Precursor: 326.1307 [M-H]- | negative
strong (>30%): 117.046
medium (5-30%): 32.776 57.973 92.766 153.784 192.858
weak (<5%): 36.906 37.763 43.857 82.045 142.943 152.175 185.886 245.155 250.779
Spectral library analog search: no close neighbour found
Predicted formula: C18H18FN3O2
Any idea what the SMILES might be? Cc1cccc(-c2cncc(C(=O)N3CC(F)CC3C(N)=O)c2)c1
Proper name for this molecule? (2S,4R)-4-fluoro-1-[5-(3-methylphenyl)pyridine-3-carbonyl]pyrrolidine-2-carboxamide
Instrument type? Bruker timsTOF Pro 2
Which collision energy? 20 eV
Collision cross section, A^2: 185.4
